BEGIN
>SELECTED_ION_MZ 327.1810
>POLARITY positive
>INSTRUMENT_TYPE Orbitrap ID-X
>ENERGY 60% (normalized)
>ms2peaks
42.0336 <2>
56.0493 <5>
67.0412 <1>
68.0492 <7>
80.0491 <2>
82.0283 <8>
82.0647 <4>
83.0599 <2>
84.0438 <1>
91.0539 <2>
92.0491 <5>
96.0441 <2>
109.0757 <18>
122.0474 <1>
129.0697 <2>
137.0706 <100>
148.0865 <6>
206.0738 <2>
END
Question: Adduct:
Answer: [M+H]+
Question: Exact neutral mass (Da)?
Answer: 326.1743
Question: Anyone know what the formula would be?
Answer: C18H22N4O2
Question: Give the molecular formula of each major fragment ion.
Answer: 148.0865 C8H10N3+; 137.0706 C7H9N2O+; 109.0757 C6H9N2+; 82.0283 C4H4NO+; 68.0492 C4H6N+
Question: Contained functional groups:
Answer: amide, lactam, benzene ring, pyrazole
Question: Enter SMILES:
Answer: CCc1nn(C)cc1C(=O)NC1CCC(=O)NC1c1ccccc1
